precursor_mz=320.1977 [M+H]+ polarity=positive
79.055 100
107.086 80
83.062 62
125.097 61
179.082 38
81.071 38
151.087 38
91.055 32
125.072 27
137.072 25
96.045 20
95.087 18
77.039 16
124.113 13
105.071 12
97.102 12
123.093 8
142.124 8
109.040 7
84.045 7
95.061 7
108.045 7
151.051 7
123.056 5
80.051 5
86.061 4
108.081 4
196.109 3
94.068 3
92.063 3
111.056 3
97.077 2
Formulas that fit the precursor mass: C17H25N3O3 (+2.6 ppm), C12H26ClN7O (+5.3 ppm), C12H25F4N3O2 (+6.7 ppm); 17 CHNOPSFCl formulas within 10 ppm. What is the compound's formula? C17H25N3O3. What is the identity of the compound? 4-(3-cyclopropyl-1,2,4-oxadiazol-5-yl)-N-(octahydro-1-benzofuran-4-yl)butanamide. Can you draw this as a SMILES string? O=C(CCCc1nc(C2CC2)no1)NC1CCCC2OCCC12. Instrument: Bruker timsTOF Pro 2. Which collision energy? 40 eV. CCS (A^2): 180.2.
